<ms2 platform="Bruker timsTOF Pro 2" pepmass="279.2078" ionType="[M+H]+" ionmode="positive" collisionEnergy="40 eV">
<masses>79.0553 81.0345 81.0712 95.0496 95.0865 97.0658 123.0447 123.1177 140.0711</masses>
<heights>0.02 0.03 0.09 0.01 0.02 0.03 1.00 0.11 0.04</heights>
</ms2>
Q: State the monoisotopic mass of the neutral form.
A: 278.1994
Q: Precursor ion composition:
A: C16H27N2O2+
Q: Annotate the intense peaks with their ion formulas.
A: 140.0711 C7H10NO2+; 123.1177 C9H15+; 123.0447 C7H7O2+; 97.0658 C6H9O+; 81.0712 C6H9+
Q: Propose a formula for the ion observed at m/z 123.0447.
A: C7H7O2+
Q: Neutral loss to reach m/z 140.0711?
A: C9H17N
Q: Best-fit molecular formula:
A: C16H26N2O2
Q: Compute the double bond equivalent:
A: 5
Q: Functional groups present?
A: amide; secondary amine; piperidine; furan
Q: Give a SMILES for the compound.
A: Cc1cc(C(=O)NC2CC(C)(C)NC(C)(C)C2)c(C)o1
